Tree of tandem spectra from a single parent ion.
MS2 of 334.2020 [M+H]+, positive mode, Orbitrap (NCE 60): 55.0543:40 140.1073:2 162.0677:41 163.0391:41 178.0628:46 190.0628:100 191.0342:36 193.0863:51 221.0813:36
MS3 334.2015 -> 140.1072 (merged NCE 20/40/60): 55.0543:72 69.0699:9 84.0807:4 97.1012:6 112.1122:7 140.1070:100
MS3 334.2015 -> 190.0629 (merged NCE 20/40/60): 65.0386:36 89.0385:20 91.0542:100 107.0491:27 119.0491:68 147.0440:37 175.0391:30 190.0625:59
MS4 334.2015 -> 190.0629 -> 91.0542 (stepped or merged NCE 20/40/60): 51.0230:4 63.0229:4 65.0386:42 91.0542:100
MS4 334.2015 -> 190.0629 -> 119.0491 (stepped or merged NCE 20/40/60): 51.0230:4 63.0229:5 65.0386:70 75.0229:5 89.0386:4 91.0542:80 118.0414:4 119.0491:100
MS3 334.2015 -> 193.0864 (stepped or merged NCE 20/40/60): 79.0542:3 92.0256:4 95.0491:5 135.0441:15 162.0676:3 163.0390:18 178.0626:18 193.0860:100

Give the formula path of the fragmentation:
C19H28NO4+ -(C11H14O3)-> C8H14NO+
C19H28NO4+ -(C8H18NO)-> C11H10O3+ -(C4H3O3)-> C7H7+
C19H28NO4+ -(C8H18NO)-> C11H10O3+ -(C3H3O2)-> C8H7O+
C19H28NO4+ -(C8H15NO)-> C11H13O3+
{"formula": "C19H27NO4", "class": "Phenylpropanoids and polyketides > Cinnamic acids and derivatives", "smiles": "COc1cc(C=CC(=O)N2CCCCCCC2)cc(OC)c1OC", "name": "Cinoctramide"}
